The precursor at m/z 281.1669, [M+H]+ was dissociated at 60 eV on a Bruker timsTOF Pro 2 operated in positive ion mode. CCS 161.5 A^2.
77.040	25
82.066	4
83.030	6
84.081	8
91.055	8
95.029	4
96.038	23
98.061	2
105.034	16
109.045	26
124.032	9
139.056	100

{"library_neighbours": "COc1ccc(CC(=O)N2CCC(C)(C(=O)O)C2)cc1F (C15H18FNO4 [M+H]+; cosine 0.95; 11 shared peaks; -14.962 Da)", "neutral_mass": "280.1587", "formula": "C15H21FN2O2", "fragments": "139.056 C8H8FO+; 124.032 C7H5FO+; 109.045 C7H6F+; 96.038 C6H5F+; 84.081 C5H10N+", "rdbe": "6", "smiles": "COc1ccc(CCCN2CCC(C(N)=O)C2)cc1F"}
